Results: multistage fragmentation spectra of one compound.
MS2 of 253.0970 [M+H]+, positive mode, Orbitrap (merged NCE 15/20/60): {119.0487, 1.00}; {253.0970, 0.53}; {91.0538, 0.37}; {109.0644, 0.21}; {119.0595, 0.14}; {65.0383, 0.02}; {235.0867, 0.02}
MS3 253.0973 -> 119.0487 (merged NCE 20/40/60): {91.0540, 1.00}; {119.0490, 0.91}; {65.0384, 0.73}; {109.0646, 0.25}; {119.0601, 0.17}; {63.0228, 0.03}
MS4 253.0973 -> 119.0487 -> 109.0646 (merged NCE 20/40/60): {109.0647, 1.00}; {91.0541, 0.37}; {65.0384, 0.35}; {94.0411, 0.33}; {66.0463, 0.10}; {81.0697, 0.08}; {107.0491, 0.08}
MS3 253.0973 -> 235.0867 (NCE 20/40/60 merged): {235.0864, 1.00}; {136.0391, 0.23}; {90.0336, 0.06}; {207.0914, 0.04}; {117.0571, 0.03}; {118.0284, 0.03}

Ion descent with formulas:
C15H13N2O2+ -(C7H6N2O)-> C8H7O+
C15H13N2O2+ -(H2O)-> C15H11N2O+
{"formula": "C15H12N2O2", "name": "BAMB-4", "smiles": "Cc1ccc(C(=O)Nc2noc3ccccc23)cc1"}
